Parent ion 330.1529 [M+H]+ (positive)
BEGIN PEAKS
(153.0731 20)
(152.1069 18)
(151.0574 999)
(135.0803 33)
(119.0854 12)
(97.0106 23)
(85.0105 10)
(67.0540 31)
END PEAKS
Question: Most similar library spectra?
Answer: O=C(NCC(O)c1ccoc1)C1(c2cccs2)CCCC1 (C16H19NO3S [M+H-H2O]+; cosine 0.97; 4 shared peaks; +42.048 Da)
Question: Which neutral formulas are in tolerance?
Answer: C11H25ClFN5OS (+1.2 ppm), C16H24FNO3S (-1.4 ppm), C19H23NO2S (+2.0 ppm), C13H25F2NO4S (-4.9 ppm); 19 CHNOPSFCl formulas within 5 ppm
Question: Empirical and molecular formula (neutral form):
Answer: C19H23NO2S
Question: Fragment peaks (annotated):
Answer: 151.0574 C9H11S+; 135.0803 C9H11O+; 67.0540 C5H7+
Question: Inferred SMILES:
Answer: COc1cccc(CCNC(=O)C2(c3cccs3)CCCC2)c1
Question: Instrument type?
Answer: Orbitrap ID-X
Question: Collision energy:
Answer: 30% (normalized)
